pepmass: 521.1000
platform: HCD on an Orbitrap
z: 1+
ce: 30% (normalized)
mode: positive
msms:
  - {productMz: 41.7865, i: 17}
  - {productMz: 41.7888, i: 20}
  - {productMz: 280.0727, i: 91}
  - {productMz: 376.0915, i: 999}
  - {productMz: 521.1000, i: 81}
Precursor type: [M+H]+
Assigned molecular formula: C21H18ClF5N4O4
Give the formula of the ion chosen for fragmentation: C21H19ClF5N4O4+
Which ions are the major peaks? 376.0915 C15H14F4N3O4+; 280.0727 C12H11FN3O4+
Precursor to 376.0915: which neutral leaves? C6H5ClFN
Q: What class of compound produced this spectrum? Anilides
Candidate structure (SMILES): O(c1cc(-n2nc(CO)n(CC)c2=O)c(F)cc1C(=O)Nc1c(F)cccc1Cl)C(C)C(F)(F)F
